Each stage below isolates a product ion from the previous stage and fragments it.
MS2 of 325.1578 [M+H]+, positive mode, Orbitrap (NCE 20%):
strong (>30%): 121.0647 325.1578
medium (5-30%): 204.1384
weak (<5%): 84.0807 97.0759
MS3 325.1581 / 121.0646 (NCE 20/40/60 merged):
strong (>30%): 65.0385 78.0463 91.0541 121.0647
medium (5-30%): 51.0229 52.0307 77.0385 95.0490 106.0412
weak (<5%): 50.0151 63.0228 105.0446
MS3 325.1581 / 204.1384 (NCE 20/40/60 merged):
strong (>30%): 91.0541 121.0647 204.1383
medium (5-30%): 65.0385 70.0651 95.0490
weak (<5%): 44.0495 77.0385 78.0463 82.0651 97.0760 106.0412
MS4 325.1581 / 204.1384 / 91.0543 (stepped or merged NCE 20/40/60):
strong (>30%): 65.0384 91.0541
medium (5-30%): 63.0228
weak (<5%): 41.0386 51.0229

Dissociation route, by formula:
C16H25N2O3S+, minus C8H16N2O2S gives C8H9O+
C16H25N2O3S+, minus C3H7NO2S gives C13H18NO+, minus C6H11NO gives C7H7+
FORMULA: C16H24N2O3S
SMILES: COc1cccc(CN2CCCC(NS(=O)(=O)C3CC3)C2)c1
